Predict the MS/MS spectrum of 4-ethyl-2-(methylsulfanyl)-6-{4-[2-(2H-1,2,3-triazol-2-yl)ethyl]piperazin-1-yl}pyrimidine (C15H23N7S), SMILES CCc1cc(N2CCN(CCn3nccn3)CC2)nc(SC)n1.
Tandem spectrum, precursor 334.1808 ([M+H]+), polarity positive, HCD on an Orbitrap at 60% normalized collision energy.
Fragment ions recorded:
Dominant (over 30%): 70.065 [C4H8N+] / 150.102 [C8H12N3+] / 196.090 [C9H14N3S+] / 222.106 [C11H16N3S+]. Intermediate (5 to 30%): 96.056 [C4H6N3+] / 96.081 [C6H10N+] / 139.098 [C6H11N4+] / 148.087 [C8H10N3+] / 153.048 [C7H9N2S+] / 163.111 [C9H13N3+] / 169.080 / 176.118 [C10H14N3+] / 180.059 [C8H10N3S+] / 181.066 [C8H11N3S+] / 182.074 [C8H12N3S+] / 206.075 [C10H12N3S+].
